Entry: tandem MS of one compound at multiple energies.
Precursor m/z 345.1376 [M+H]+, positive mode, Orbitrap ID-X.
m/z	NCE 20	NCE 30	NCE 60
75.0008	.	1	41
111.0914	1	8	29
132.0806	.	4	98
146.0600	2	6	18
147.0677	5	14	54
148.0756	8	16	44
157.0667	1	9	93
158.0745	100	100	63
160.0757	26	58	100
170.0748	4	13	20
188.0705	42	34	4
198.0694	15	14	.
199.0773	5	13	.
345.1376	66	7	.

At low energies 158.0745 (C6H12N3S+) dominates the spectrum; 160.0757 (C10H10NO+) does so at high energies.
Peak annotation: 199.0773 C8H13N3OS+; 198.0694 C8H12N3OS+; 188.0705 C11H10NO2+; 170.0748 C7H12N3S+; 160.0757 C10H10NO+; 158.0745 C6H12N3S+; 157.0667 C6H11N3S+; 148.0756 C9H10NO+. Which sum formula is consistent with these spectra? C17H20N4O2S. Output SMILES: c1cn(C)c2cccc(OCC(=O)Nc3nnc(CC(C)C)s3)c12.
